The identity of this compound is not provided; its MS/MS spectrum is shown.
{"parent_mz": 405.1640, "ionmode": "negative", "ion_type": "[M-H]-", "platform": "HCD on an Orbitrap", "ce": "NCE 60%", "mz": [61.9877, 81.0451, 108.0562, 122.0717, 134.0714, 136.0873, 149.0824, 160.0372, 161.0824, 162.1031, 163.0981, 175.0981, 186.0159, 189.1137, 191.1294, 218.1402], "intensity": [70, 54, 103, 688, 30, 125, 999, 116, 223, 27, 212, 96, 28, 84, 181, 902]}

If [M-H]- is correct, the neutral compound is 405.1640 + 1.0073 = 406.1713 Da.
Formula: C19H21F3N6O, -4.0 ppm, RDBE 11 (one of 66 candidates at 5 ppm).
Explaining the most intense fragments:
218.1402 C11H16N5-, loss of C8H4F3NO
163.0981 C8H11N4-, loss of C11H9F3N2O
161.0824 C8H9N4-, loss of C11H11F3N2O
149.0824 C7H9N4-, loss of C12H11F3N2O
122.0717 C6H8N3-, loss of C13H12F3N3O
Assign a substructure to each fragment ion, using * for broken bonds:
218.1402 *N1CCN(C2=CC3=NCC(C)N3C=N2)CC1
149.0824 *N(*)C1=CC2=NCC(C)N2C=N1
122.0717 *C1=CC2=NCC(*)N2C=N1
Our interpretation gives 4-{3-METHYL-2H,3H-IMIDAZO[1,2-C]PYRIMIDIN-7-YL}-N-[4-(TRIFLUOROMETHYL)PHENYL]PIPERAZINE-1-CARBOXAMIDE (C19H21F3N6O): CC1CN=C2C=C(N3CCN(C(=O)Nc4ccc(C(F)(F)F)cc4)CC3)N=CN21
